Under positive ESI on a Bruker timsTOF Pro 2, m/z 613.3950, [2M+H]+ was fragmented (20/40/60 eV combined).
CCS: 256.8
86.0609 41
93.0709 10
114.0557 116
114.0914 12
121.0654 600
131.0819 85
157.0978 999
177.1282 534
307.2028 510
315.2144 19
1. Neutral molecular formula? C17H26N2O3
2. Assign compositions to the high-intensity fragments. 307.2028 C17H27N2O3+, 177.1282 C12H17O+, 157.0978 C7H13N2O2+, 131.0819 C5H11N2O2+, 121.0654 C8H9O+, 114.0557 C5H8NO2+, 86.0609 C4H8NO+
3. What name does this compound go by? N-{1-[4-(2-methylpropoxy)phenyl]ethyl}-1,2-oxazinane-2-carboxamide
4. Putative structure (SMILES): CC(C)COc1ccc(C(C)NC(=O)N2CCCCO2)cc1
